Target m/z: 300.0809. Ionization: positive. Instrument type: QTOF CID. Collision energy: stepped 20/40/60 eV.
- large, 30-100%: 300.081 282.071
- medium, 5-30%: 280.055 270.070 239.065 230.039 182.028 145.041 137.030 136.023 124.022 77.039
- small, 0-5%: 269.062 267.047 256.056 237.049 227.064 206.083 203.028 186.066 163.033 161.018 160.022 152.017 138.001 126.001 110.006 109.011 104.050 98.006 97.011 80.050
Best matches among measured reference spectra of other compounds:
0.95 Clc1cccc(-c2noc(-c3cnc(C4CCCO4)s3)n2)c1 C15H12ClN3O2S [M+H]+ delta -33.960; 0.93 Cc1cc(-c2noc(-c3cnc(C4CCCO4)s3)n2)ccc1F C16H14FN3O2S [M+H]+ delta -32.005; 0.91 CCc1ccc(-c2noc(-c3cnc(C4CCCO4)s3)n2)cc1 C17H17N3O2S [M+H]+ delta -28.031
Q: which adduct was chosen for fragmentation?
[M+H]+
Monoisotopic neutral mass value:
299.0728
Candidate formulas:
C15H13N3O2S (+2.6 ppm), C13H15FNO4P (+4.5 ppm), C9H15F2N3O4S (-5.0 ppm); 47 CHNOPSFCl formulas within 10 ppm
Write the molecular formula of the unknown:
C15H13N3O2S
RDBE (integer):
11
Propose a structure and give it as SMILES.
c1ccc(-c2noc(-c3cnc(C4CCCO4)s3)n2)cc1
